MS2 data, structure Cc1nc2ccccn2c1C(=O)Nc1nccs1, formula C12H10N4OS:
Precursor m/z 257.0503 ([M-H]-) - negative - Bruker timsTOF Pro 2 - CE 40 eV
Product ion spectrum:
97.994(3) <C3H2N2S->
129.046(2) <C8H5N2->
131.061(85) <C8H7N2->
156.057(15) <C9H6N3->
199.062(100)
257.051(3) <C12H9N4OS->
CCS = 166.6
